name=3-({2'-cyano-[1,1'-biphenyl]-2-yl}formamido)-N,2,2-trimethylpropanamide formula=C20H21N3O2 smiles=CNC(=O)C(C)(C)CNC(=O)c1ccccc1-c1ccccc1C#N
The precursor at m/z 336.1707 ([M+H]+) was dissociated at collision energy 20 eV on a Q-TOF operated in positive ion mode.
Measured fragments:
305.129: 100 C19H17N2O2+;
206.060: 59 C14H8NO+;
277.134: 28 C18H17N2O+;
205.076: 4 C14H9N2+;
336.171: 3 C20H22N3O2+
